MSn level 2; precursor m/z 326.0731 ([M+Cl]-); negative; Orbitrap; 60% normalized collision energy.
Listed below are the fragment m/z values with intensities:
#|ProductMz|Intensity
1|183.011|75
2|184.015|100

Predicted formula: C14H17N3O2S. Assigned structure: CN(C)S(=O)(=O)c1ccc(NCc2ccccc2)nc1. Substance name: 6-(benzylamino)-N,N-dimethylpyridine-3-sulfonamide.
